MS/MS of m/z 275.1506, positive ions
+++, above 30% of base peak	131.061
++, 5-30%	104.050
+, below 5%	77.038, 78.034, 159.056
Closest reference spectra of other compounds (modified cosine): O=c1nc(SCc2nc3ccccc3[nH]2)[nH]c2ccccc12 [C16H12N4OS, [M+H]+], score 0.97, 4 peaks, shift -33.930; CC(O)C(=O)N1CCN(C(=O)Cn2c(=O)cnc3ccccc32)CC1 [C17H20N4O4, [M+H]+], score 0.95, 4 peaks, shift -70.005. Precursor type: [M+H]+. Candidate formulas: C14H18N4O2 (+1.3 ppm), C11H19FN4O3 (-2.9 ppm), C9H18F4N4O (+6.0 ppm); 12 CHNOPSFCl formulas within 10 ppm. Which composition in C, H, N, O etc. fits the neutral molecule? C14H18N4O2. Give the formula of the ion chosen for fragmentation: C14H19N4O2+. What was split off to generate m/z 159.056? C5H12N2O. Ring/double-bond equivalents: 8. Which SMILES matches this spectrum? CC(C)(CNC(=O)Cc1c[nH]c2ncccc12)C(N)=O. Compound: 2,2-dimethyl-3-(2-{1H-pyrrolo[2,3-b]pyridin-3-yl}acetamido)propanamide. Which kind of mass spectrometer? Bruker timsTOF Pro 2. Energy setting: 60 eV. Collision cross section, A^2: 171.0.
